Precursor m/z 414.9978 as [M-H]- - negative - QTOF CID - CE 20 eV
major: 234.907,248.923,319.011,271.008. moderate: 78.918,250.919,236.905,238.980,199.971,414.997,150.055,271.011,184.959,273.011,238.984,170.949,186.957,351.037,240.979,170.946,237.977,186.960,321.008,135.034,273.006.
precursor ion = C15H16BrN2O5S-
fragments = 248.923 C7H6BrO3S-; 234.907 C6H4BrO3S-; 170.946 C6H4BrO-; 150.055 C8H8NO2-; 135.034 C7H5NO2-; 78.918 Br-
formula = C15H17BrN2O5S
rdbe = 8
smiles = COc1ccc(Br)cc1S(=O)(=O)N(C)CC(=O)NCc1ccco1
